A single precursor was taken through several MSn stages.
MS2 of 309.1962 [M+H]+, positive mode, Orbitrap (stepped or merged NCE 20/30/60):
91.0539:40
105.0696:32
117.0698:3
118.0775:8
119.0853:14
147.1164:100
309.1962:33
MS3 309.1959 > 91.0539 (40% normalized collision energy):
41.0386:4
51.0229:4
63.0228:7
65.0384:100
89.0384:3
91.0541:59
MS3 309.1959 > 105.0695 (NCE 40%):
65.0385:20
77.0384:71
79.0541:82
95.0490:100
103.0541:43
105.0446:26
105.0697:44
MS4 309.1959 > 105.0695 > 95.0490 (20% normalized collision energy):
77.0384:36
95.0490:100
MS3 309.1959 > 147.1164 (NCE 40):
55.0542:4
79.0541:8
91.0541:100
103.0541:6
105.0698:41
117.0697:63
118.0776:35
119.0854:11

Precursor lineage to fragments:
C20H25N2O+ -(C13H18N2O)-> C7H7+
C20H25N2O+ -(C12H16N2O)-> C8H9+
C20H25N2O+ -(C9H10N2O)-> C11H15+
1. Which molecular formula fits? C20H24N2O
2. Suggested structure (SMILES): n1(Cc2ccc(C(C)CC)cc2)c(C(C)O)nc2ccccc21
